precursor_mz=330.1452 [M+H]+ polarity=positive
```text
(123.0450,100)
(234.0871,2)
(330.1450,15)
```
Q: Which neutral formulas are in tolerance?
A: C17H19N3O4 (+1.1 ppm), C18H15N7 (-2.9 ppm), C18H20FN3S (+5.2 ppm), C15H16FN7O (-6.4 ppm), C14H29Cl2NOS (+9.8 ppm); 48 CHNOPSFCl formulas within 10 ppm
Q: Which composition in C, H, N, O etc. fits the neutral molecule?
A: C17H19N3O4
Q: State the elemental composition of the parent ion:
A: C17H20N3O4+
Q: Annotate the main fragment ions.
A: 123.0450 C7H7O2+
Q: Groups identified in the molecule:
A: amide, pyridine, piperazine, furan
Q: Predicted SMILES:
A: Cc1cc(C(=O)N2CCN(C(=O)c3ncccc3O)CC2)c(C)o1
Q: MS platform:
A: Bruker timsTOF Pro 2
Q: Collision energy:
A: 20 eV
Q: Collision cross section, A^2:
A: 173.2
